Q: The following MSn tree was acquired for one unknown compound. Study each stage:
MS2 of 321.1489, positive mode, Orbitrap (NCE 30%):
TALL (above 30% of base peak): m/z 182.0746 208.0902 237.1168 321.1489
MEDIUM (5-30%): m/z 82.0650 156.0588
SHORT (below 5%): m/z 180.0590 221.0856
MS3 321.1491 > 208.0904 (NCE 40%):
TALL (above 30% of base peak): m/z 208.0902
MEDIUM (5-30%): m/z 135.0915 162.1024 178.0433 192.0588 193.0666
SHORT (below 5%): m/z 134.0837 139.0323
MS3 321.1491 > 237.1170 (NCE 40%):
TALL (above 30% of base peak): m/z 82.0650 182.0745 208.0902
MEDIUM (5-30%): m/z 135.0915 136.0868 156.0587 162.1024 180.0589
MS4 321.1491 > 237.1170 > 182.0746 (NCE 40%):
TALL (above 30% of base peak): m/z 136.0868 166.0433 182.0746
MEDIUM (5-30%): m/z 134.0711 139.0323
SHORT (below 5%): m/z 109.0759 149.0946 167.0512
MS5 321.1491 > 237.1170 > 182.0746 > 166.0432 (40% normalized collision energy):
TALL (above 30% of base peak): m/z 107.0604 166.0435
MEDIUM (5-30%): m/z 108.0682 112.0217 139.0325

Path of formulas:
C14H21N6OS+ -(C4H7N3O)-> C10H14N3S+
C14H21N6OS+ -(C3H4N2O)-> C11H17N4S+ -(C3H5N)-> C8H12N3S+ -(CH4)-> C7H8N3S+
adduct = [M+H]+
formula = C14H20N6OS
smiles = C1CN(Cc2noc(C)n2)CCN1c1nc(SC)ncc1C
